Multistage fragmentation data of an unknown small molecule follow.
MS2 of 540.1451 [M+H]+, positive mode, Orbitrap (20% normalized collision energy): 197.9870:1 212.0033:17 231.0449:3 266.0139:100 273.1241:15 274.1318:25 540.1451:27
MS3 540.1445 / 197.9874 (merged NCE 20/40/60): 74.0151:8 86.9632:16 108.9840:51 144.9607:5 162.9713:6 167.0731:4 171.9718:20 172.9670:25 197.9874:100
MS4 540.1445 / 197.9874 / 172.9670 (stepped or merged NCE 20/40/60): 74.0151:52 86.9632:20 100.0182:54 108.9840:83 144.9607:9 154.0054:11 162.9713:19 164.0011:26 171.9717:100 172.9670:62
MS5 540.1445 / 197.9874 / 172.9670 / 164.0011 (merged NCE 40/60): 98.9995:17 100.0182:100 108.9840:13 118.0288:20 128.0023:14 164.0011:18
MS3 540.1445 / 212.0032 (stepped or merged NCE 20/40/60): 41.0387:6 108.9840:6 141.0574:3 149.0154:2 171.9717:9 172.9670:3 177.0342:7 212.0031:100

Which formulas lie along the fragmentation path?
C28H28Cl2N3O4+, minus C19H22N2O4 gives C9H6Cl2N+
C28H28Cl2N3O4+, minus C18H20N2O4 gives C10H8Cl2N+
Candidate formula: C28H27Cl2N3O4
Structure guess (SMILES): Cn1cc(C(=O)O)c2ccc(N3CCC(OCc4c(-c5c(Cl)cccc5Cl)noc4C4CC4)CC3)cc21
